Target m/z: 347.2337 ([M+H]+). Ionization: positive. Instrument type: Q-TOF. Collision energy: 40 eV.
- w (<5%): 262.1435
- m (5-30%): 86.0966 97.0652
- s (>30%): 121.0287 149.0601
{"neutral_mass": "346.2256", "precursor_ion": "C20H31N2O3+", "fragments": "262.1435 C15H20NO3+; 149.0601 C9H9O2+; 121.0287 C7H5O2+; 97.0652 C6H9O+; 86.0966 C5H12N+", "neutral_losses": "C5H11N (piperidine) to 262.1435", "formula": "C20H30N2O3", "rdbe": "7", "smiles": "CCOc1ccc(C(=O)NCC2(N3CCCCC3)CCOCC2)cc1"}
